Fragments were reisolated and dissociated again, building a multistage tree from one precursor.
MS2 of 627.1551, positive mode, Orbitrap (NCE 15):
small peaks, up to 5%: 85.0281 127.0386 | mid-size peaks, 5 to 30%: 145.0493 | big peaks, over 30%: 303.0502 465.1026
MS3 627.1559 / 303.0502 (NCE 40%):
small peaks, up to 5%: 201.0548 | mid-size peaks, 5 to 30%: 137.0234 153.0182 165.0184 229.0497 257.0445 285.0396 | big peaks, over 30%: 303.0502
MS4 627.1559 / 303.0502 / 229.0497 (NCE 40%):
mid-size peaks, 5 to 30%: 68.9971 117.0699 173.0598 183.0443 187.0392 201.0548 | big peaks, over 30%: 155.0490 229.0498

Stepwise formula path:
C27H31O17+, minus C12H20O10 gives C15H11O7+
{"adduct": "[M+H]+", "formula": "C27H30O17", "class": "Flavonoids / Flavonoid glycosides", "np_class": "Shikimates and Phenylpropanoids / Flavonoids / Flavonols", "name": "Quercetin 3,4'-diglucoside", "smiles": "O=c1c(OC2OC(CO)C(O)C(O)C2O)c(-c2ccc(OC3OC(CO)C(O)C(O)C3O)c(O)c2)oc2cc(O)cc(O)c12"}
